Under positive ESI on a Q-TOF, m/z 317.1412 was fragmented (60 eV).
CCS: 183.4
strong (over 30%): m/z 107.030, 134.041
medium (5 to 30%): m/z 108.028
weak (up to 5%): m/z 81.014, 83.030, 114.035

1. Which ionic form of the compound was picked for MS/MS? [M+H]+
2. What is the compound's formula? C16H17FN4O2
3. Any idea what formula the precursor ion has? C16H18FN4O2+
4. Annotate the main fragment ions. 134.041 C8H5FN+, 107.030 C7H4F+
5. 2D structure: Cc1noc(C2CN(Cc3ccc(F)c(C#N)c3)CC(C)O2)n1
6. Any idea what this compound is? 2-fluoro-5-{[(2R,6R)-2-methyl-6-(3-methyl-1,2,4-oxadiazol-5-yl)morpholin-4-yl]methyl}benzonitrile
